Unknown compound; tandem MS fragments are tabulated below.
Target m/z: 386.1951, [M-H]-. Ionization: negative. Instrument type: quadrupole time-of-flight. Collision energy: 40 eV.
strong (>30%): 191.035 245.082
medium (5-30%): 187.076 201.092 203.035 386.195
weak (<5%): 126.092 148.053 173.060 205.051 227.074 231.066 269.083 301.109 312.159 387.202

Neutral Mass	387.2046
Precursor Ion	C22H28NO5-
Fragments	301.109 C17H17O5-; 245.082 C14H13O4-; 201.092 C13H13O2-; 191.035 C10H7O4-; 187.076 C12H11O2-; 173.060 C11H9O2-
Neutral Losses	C5H11N (piperidine) to 301.109
Formula	C22H29NO5
Rdbe	9
Groups	lactone; amide; phenol; methoxy; benzene ring; piperidine
Smiles	COc1c(C)c2c(c(O)c1CC=C(C)CCC(=O)N1CCCCC1)C(=O)OC2
